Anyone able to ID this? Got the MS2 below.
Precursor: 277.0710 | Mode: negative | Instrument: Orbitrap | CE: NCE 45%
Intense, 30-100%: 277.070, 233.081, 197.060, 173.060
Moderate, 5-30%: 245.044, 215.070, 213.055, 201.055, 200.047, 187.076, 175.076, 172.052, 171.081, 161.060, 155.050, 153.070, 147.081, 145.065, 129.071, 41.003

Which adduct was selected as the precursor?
[M-H]-
What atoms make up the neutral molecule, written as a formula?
C14H14O6
Structural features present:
lactone; phenol; alcohol; benzene ring
Deduced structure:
CC12CC(O)C(O)C=C1c1cc(O)cc(O)c1C(=O)O2
What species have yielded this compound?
Alternaria alternata
